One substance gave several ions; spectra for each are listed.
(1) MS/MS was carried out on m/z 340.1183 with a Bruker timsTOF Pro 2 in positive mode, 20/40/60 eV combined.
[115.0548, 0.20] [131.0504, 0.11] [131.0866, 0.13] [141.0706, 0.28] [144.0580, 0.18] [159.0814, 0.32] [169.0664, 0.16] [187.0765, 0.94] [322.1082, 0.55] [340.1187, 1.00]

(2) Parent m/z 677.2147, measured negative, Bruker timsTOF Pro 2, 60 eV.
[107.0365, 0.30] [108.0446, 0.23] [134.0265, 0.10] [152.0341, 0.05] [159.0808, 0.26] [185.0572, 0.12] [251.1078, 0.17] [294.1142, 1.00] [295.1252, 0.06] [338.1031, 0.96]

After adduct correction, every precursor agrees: 339.1110 from 340.1183 as [M+H]+; 339.1110 from 677.2147 as [2M-H]-.
Q: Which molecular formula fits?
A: C19H17NO5
Q: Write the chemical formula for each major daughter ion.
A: from the [M+H]+ precursor, 322.1082 C19H16NO4+; 187.0765 C12H11O2+; 159.0814 C11H11O+; 141.0706 C11H9+; 115.0548 C9H7+
Q: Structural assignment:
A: O=C(O)c1cc(NC(=O)C2CC23CCOc2ccccc23)ccc1O
